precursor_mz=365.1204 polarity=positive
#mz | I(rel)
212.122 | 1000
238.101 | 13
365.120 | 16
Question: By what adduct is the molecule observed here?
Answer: [M+H]+
Question: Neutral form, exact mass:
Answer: 364.1125
Question: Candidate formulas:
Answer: C10H21FN2O11 (+0.5 ppm), C17H21ClN4OS (+1.8 ppm), C19H18F2O5 (+2.5 ppm), C17H23F3OS2 (-3.1 ppm); 57 CHNOPSFCl formulas within 5 ppm
Question: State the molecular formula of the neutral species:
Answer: C17H21ClN4OS
Question: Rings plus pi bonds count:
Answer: 9
Question: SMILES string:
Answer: N1(C(=O)Nc2cccc(Cl)c2)CCCN(Cc2csc(C)n2)CC1
Question: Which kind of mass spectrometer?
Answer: Orbitrap ID-X
Question: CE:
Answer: 20% (normalized)
